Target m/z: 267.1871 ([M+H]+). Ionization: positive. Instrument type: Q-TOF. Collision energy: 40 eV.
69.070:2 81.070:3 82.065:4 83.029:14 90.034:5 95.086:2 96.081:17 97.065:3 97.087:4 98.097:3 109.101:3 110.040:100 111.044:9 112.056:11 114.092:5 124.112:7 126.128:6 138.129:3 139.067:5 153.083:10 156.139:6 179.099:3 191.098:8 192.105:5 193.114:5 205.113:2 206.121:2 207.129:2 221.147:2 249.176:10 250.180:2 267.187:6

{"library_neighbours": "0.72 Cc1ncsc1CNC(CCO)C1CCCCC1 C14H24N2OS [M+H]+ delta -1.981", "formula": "C15H23FN2O", "rdbe": "5", "smiles": "C1N(Cc2cncc(F)c2)CCCC1(CO)C(C)C"}
